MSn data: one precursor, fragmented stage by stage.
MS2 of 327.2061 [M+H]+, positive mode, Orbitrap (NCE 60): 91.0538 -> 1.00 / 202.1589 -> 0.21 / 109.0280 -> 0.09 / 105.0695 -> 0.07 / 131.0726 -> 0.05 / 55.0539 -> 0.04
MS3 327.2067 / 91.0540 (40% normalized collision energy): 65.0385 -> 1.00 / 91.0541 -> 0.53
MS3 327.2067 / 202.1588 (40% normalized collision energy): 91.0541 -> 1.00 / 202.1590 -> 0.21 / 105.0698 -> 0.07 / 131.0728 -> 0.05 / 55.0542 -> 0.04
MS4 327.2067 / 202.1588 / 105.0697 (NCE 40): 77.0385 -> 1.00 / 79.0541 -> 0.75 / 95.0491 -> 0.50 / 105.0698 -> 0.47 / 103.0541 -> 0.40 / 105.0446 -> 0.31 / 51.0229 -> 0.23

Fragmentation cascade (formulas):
C20H27N2O2+, minus C13H20N2O2 gives C7H7+
C20H27N2O2+, minus C6H7NO2 gives C14H20N+, minus C6H11N gives C8H9+
Write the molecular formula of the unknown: C20H26N2O2. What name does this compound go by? N'-[1-(4-hexylphenyl)ethylidene]-2-methyl-3-furohydrazide. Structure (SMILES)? CCCCCCc1ccc(C(C)=NNC(=O)c2ccoc2C)cc1.
